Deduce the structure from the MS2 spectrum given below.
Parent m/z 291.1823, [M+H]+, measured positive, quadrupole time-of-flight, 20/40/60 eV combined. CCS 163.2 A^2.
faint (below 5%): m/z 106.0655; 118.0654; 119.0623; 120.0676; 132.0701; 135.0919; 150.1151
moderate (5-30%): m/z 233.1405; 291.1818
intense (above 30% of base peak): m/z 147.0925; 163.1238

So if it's [M+H]+, the molecule itself is 291.1823 - 1.0073 = 290.1750 Da.
At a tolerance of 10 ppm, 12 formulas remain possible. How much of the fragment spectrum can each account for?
C15H22N4O2 +2.6 ppm, 100%
C8H19FN10O +7.9 ppm, 99%
C10H20F2N8 -9.9 ppm, 34%
Consensus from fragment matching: C15H22N4O2 (+2.6 ppm error, RDBE 7).
With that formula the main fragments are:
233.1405 C12H17N4O+, loss of C3H6O
163.1238 C10H15N2+, loss of C5H8N2O2
150.1151 C9H14N2+, loss of C6H9N2O2
147.0925 C9H11N2+, loss of C6H12N2O2
Formula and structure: C15H22N4O2; N(C)(C)c1ccccc1N(C)Cc1nc(C(C)OC)no1
